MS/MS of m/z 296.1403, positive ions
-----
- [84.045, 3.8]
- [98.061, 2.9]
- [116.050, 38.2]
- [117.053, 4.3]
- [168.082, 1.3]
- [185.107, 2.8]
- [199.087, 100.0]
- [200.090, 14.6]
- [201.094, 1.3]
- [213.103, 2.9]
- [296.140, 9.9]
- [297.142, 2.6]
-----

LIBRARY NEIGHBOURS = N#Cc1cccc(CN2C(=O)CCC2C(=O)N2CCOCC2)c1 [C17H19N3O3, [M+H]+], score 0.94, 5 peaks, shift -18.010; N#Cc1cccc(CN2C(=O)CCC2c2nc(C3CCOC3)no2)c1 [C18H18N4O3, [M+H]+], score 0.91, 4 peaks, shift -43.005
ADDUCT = [M+H]+
CANDIDATE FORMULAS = C12H20F3N3S (+0.1 ppm), C14H18FN3O3 (-0.7 ppm), C17H17N3O2 (+3.2 ppm), C12H23FNO4P (-6.3 ppm); 22 CHNOPSFCl formulas within 10 ppm
FORMULA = C17H17N3O2
SMILES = CC#CCNC(=O)C1CCC(=O)N1Cc1cccc(C#N)c1
INSTRUMENT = Bruker timsTOF Pro 2
COLLISION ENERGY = 20 eV
CCS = 176.9
